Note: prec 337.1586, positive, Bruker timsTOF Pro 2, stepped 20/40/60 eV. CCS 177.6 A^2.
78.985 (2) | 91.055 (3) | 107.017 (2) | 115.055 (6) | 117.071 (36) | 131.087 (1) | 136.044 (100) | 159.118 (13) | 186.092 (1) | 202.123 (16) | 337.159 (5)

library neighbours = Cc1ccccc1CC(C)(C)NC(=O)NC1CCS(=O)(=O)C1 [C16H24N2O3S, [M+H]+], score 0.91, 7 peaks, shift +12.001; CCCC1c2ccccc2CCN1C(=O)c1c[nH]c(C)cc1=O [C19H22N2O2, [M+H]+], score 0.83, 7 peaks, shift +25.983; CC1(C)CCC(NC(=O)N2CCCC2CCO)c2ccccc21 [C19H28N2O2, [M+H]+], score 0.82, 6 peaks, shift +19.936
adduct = [M+H]+
formula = C17H24N2O3S
diagnostic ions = 91.055 = benzyl/tropylium
groups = sulfone, urea, benzene ring
name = N-[(1-methyl-1,2,3,4-tetrahydronaphthalen-1-yl)methyl]-1,1-dioxo-1lambda6-thiomorpholine-4-carboxamide
smiles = CC1(CNC(=O)N2CCS(=O)(=O)CC2)CCCc2ccccc21
